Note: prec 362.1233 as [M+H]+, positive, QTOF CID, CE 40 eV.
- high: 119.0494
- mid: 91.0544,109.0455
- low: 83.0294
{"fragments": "119.0494 C8H7O+, 109.0455 C7H6F+, 91.0544 C7H7+", "diagnostic_ions": "109.0455 = fluorobenzyl; 91.0544 = benzyl/tropylium", "formula": "C19H20FNO3S", "rdbe": "10", "groups": "amide, benzene ring, aryl fluoride", "smiles": "Cc1ccc(C(=O)N(Cc2ccccc2F)C2CCS(=O)(=O)C2)cc1"}
